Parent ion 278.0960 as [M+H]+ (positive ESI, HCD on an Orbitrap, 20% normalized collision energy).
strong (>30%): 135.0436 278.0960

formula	C13H15N3O2S
fragments	135.0436 C8H7O2+
diagnostic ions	135.0436 = methylenedioxybenzyl or methoxybenzoyl
smiles	CCCc1nnc(NC(=O)c2ccccc2OC)s1
